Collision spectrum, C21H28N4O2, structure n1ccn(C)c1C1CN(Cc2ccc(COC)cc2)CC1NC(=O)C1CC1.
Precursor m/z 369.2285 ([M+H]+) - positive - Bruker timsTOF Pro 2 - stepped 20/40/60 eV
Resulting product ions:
91.055(9); 103.055(4); 105.071(11); 119.051(5); 120.059(3); 121.077(28); 135.081(25); 148.088(2); 206.129(7); 284.177(5); 369.231(100)
Collision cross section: 194.7
